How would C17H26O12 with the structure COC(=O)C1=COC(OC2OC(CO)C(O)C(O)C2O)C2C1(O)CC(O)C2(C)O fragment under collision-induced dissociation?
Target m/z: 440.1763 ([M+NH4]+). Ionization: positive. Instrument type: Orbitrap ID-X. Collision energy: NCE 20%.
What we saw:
193.0497 (2), 207.0654 (34), 225.0760 (100), 243.0865 (2)
